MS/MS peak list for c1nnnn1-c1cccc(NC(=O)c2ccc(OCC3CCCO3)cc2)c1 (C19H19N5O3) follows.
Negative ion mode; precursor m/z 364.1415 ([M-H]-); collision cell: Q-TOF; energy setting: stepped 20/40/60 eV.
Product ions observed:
* (364.1422 | 62) C19H18N5O3-
* (336.1361 | 50)
* (251.0688 | 15)
* (250.0627 | 26)
* (235.0518 | 3)
* (158.0361 | 31)
* (131.0492 | 100) C9H7O-
* (104.0384 | 15)
